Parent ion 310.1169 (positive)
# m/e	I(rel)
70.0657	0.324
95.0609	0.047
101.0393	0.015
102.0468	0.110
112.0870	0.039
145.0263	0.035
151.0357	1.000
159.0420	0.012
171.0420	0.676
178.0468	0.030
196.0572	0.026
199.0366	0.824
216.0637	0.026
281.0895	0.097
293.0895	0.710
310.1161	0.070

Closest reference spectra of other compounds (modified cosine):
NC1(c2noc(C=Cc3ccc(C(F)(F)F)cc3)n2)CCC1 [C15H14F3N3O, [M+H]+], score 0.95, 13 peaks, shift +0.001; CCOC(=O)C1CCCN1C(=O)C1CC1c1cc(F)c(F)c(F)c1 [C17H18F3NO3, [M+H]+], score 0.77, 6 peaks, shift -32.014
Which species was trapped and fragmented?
[M+H]+
Monoisotopic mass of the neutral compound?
309.1089
Formulas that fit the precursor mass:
C10H12FN9O2 (-0.6 ppm), C15H14F3N3O (+2.4 ppm), C13H19N5S2 (+4.6 ppm), C12H15N5O5 (+7.5 ppm), C9H19ClF3N3O3 (+9.4 ppm); 40 CHNOPSFCl formulas within 10 ppm
Deduce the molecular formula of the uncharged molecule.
C15H14F3N3O
Annotated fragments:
293.0895 C15H12F3N2O+, 281.0895 C14H12F3N2O+, 171.0420 C9H6F3+, 151.0357 C9H5F2+, 70.0657 C4H8N+
Output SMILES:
NC1(c2noc(C=Cc3cccc(C(F)(F)F)c3)n2)CCC1
Instrument:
Bruker timsTOF Pro 2
Energy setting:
20/40/60 eV combined
CCS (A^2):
184.1
